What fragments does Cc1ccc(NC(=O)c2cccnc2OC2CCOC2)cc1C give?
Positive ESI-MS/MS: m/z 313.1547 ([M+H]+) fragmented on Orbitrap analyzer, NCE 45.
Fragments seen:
219.1131 [1000], 191.1176 [298], 190.1100 [286], 177.1021 [185], 163.0865 [95], 150.0911 [225], 149.0834 [182], 136.0756 [119], 134.0599 [139], 121.0521 [81], 95.0600 [158]
